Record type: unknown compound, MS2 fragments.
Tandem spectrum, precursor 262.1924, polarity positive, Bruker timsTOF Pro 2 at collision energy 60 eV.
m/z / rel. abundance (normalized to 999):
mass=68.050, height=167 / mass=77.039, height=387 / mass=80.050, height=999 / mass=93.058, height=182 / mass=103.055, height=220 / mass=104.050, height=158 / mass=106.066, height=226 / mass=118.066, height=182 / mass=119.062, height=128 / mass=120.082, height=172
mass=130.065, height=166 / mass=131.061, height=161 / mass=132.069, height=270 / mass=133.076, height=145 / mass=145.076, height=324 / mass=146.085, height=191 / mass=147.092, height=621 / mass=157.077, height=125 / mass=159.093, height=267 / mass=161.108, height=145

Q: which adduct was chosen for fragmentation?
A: [M+H]+
Q: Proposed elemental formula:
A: C15H23N3O
Q: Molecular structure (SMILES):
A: C1c2cnc(C3CC3)nc2CCN1CC(O)C(C)C
